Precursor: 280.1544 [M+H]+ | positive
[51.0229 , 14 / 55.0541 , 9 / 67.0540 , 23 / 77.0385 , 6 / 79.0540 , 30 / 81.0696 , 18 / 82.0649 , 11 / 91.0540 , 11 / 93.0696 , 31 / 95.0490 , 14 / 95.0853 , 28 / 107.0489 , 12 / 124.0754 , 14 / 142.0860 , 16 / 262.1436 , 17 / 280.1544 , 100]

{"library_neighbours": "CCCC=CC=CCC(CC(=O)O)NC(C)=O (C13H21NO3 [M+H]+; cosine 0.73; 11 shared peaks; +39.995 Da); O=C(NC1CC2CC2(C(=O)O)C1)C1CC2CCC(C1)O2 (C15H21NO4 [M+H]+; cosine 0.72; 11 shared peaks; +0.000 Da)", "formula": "C15H21NO4", "fragments": "95.0853 C7H11+; 93.0696 C7H9+; 79.0540 C6H7+", "groups": "carboxylic acid; amide", "smiles": "O=C(NC1CC=CCC1C(=O)O)C1CCC2CC1CO2", "instrument": "Orbitrap ID-X, MSn scans merged into one pseudo-MS2", "collision_energy": "merged NCE 20/40/45/60"}
